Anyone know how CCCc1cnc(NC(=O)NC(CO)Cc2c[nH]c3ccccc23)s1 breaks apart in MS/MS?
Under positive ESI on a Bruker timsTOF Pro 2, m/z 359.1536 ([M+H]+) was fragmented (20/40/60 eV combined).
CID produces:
# >30%
130.066 [C9H8N+], 143.064 [C6H11N2S+], 169.044 [C7H9N2OS+], 174.092 [C11H12NO+], 191.119 [C11H15N2O+]
# 5-30%
101.017 [C3H5N2S+], 114.025 [C4H6N2S+], 132.081 [C9H10N+], 140.004 [C5H4N2OS+]
# <5%
116.053, 156.081 [C11H10N+], 359.155 [C18H23N4O2S+]
CCS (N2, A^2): 182.8
